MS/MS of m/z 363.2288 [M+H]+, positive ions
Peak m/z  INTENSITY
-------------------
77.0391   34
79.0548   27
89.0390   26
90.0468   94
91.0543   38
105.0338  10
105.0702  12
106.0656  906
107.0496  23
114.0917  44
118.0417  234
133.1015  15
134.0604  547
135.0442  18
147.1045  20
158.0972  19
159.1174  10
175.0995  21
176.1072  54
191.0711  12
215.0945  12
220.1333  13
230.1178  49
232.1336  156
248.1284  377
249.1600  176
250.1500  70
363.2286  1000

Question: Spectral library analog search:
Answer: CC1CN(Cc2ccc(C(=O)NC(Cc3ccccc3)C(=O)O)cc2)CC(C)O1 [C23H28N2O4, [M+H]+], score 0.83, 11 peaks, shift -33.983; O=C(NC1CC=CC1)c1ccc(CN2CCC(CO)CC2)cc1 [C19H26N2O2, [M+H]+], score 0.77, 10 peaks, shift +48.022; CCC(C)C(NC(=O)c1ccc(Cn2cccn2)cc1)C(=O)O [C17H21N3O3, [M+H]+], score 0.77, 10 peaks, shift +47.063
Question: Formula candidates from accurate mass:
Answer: C19H35ClO4 (-2.4 ppm), C20H30N2O4 (+2.7 ppm), C11H29F3N8S (+7.5 ppm); 31 CHNOPSFCl formulas within 10 ppm
Question: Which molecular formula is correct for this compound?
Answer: C20H30N2O4
Question: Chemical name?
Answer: 4-({4-[(2,6-dimethylmorpholin-4-yl)methyl]phenyl}formamido)-4-methylpentanoic acid
Question: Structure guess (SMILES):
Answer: CC1CN(Cc2ccc(C(=O)NC(C)(C)CCC(=O)O)cc2)CC(C)O1
Question: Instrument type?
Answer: Bruker timsTOF Pro 2
Question: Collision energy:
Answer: stepped 20/40/60 eV
